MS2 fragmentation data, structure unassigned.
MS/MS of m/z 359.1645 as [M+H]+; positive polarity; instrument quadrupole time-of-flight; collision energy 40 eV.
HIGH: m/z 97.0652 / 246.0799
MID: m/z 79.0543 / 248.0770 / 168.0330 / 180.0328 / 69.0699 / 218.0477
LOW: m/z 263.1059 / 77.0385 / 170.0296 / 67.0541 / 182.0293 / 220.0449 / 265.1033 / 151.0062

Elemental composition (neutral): C19H23ClN4O. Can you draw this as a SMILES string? Cc1nc(N2CC3CC(NC(=O)C4CC4(C)C)C3C2)c(Cl)cc1C#N.
